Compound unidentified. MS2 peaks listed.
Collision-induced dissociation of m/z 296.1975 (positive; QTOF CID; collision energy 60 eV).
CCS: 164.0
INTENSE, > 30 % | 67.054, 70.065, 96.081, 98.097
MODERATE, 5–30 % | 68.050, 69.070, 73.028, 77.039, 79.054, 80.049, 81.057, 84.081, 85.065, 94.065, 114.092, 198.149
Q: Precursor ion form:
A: [M+H]+
Q: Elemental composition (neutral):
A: C15H25N3O3
Q: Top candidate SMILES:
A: CCc1nc(C2CCCN2CCOCC2CCCO2)no1
